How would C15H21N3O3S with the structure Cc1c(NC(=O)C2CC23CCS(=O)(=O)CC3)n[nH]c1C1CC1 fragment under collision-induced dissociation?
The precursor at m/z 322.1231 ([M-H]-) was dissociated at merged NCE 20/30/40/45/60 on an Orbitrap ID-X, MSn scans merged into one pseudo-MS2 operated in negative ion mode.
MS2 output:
162.0672	100	C8H8N3O-
136.0880	73	C7H10N3-
322.1229	50	C15H20N3O3S-
258.1608	35	C15H20N3O-
63.9619	18	O2S-
41.9984	13	CNO-
256.1452	8	C15H18N3O-
64.9697	8	HO2S-
